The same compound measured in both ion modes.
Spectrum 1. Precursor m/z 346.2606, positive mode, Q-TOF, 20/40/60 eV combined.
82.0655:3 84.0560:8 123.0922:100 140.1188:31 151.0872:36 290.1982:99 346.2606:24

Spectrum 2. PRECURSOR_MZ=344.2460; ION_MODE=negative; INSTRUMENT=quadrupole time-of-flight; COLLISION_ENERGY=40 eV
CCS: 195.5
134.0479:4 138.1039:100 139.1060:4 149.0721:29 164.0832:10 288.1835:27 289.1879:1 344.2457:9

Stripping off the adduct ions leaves 345.2533 from 346.2606 as [M+H]+, 345.2533 from 344.2460 as [M-H]-.
Q: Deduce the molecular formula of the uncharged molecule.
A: C19H31N5O
Q: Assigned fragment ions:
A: from the [M-H]- precursor, 288.1835 C15H22N5O-; 164.0832 C8H10N3O-; 149.0721 C8H9N2O-; 138.1039 C7H12N3-
Q: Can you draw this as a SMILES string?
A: Cc1nn(C)c(C)c1CC(=O)Nc1cc(C(C)(C)C)nn1C(C)(C)C
Q: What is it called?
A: N-(1,3-di-tert-butyl-1H-pyrazol-5-yl)-2-(1,3,5-trimethyl-1H-pyrazol-4-yl)acetamide
